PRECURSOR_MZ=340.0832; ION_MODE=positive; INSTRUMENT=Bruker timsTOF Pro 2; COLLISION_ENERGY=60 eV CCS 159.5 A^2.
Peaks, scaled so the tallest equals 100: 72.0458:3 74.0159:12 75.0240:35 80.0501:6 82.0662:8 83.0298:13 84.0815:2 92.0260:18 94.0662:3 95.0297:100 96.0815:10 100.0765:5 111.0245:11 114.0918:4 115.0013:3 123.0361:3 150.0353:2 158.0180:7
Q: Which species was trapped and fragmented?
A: [M+H]+
Q: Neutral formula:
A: C13H16F3NO4S
Q: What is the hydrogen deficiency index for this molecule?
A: 5
Q: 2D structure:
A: C(O)C1CN(S(=O)(=O)c2ccccc2OC(F)(F)F)CC1C
